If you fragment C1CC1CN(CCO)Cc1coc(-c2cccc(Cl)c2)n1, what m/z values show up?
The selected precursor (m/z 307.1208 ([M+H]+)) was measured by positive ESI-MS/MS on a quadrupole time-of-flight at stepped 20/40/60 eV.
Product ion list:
[75.023, 0.04];[101.039, 0.22];[102.047, 0.33];[137.016, 1.00];[164.027, 0.22];[180.022, 0.03];[192.022, 0.43];[235.064, 0.04];[253.074, 0.16];[307.121, 0.58]
CCS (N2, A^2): 173.8
